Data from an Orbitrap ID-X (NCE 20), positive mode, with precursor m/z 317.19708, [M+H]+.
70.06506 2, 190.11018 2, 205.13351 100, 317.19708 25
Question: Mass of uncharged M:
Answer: 316.1899
Question: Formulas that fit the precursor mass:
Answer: C17H24N4O2 (-0.4 ppm), C9H26ClFN8O (-1.3 ppm), C12H25ClN8 (+2.3 ppm), C10H24N10S (-2.6 ppm), C14H25FN4O3 (-4.0 ppm); 12 CHNOPSFCl formulas within 5 ppm
Question: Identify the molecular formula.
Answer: C17H24N4O2
Question: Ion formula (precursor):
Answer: C17H25N4O2+
Question: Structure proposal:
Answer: COc1ccccc1N1CCN(Cc2nc(C(C)C)no2)CC1
